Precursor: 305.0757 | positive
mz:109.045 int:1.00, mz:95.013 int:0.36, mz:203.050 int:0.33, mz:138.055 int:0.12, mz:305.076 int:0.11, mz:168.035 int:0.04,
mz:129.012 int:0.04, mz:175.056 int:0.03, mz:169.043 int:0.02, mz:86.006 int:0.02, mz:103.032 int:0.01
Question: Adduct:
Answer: [M+H]+
Question: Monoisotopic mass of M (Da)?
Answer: 304.0682
Question: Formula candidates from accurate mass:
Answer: C15H13FN2O2S (+0.8 ppm), C9H13ClN6O4 (-0.8 ppm), C23H9F (-1.3 ppm), C8H17ClN2O8 (+3.6 ppm), C12H11F3N2O4 (+4.4 ppm); 29 CHNOPSFCl formulas within 5 ppm
Question: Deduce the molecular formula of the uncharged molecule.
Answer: C15H13FN2O2S
Question: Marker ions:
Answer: 109.045 = fluorobenzyl
Question: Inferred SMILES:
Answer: O=C(c1ccco1)N1CCN=C1SCc1cccc(F)c1
Question: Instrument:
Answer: Orbitrap ID-X
Question: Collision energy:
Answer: NCE 30
